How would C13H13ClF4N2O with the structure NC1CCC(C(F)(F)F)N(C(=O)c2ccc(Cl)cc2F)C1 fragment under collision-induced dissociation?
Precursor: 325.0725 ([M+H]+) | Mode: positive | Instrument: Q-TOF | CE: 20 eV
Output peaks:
325.073:11[C13H14ClF4N2O+] 308.046:37[C13H11ClF4NO+] 156.986:100[C7H3ClFO+] 152.069:11[C6H9F3N+]
Ion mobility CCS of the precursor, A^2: 168.1
